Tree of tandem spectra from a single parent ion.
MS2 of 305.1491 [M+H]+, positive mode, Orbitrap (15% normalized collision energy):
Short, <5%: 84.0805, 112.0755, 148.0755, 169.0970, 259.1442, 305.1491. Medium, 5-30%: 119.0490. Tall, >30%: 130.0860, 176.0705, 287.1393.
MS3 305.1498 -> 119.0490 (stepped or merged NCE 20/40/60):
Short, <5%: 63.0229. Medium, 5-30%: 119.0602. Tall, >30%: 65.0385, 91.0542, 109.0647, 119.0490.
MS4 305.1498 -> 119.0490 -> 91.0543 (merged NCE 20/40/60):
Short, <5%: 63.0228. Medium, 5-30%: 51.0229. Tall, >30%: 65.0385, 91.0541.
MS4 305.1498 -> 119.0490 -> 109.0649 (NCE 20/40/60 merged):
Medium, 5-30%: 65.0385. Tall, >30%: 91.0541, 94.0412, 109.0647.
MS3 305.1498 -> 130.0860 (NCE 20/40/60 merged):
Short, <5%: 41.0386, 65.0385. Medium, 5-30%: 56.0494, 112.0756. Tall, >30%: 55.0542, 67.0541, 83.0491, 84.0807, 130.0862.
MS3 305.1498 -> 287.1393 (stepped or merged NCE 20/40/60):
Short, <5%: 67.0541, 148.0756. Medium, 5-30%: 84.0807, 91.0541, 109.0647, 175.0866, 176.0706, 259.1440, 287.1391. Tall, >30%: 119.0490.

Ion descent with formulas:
C16H21N2O4+ -(C8H14N2O3)-> C8H7O+ -(CO)-> C7H7+
C16H21N2O4+ -(C10H9NO2)-> C6H12NO2+
C16H21N2O4+ -(H2O)-> C16H19N2O3+
Formula: C16H20N2O4
Smiles: c1ccc(C(=O)NCC(=O)NCC2(C(=O)O)CCC2)cc1C
